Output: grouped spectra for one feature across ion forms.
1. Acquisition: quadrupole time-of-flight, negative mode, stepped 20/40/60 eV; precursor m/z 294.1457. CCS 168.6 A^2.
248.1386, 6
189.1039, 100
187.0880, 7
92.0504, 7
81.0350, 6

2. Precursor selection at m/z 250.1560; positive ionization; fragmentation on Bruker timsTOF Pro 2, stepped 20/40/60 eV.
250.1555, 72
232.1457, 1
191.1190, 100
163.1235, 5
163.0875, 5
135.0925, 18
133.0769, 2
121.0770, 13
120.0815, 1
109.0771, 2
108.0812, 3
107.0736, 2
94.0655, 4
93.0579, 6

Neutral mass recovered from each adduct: 249.1475 from 294.1457 as [M+HCOO]-, 249.1487 from 250.1560 as [M+H]+.
Which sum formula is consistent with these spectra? C13H19N3O2. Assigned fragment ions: from the [M+H]+ precursor, 191.1190 C11H15N2O+; 163.0875 C9H11N2O+; 135.0925 C8H11N2+; 121.0770 C7H9N2+; 93.0579 C6H7N+. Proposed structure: Cc1cc(N2CCCC(O)(CC(N)=O)C2)ccn1. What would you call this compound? 2-[3-hydroxy-1-(2-methylpyridin-4-yl)piperidin-3-yl]acetamide.
